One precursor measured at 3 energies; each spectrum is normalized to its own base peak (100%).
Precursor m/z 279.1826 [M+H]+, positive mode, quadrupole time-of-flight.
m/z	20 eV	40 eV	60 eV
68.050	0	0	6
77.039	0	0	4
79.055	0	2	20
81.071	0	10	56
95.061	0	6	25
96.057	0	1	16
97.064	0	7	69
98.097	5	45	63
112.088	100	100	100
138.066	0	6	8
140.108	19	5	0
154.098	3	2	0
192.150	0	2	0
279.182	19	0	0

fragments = 140.108 C8H14NO+, 112.088 C5H10N3+, 98.097 C6H12N+, 97.064 C6H9O+, 96.057 C4H6N3+, 95.061 C5H7N2+, 81.071 C6H9+, 79.055 C6H7+
formula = C14H22N4O2
smiles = N(C(=O)C(NC(C)=O)C1CCCC1)c1cc(C)nn1C
